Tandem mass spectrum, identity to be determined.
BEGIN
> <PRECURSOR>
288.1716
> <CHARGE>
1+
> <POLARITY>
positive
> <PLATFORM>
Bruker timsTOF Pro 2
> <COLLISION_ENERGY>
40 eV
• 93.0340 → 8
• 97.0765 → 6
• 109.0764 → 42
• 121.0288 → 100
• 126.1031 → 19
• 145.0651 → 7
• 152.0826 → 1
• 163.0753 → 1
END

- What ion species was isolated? [M+H]+
- Provide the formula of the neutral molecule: C16H21N3O2
- Top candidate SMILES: CC(C)Oc1ccccc1C(=O)NCCc1nccn1C
